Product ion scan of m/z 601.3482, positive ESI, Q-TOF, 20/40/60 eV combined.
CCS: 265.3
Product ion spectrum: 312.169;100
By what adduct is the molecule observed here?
[2M+Na]+
Formula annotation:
C16H23N3O2
Can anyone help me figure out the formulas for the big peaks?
312.169 C16H23N3NaO2+
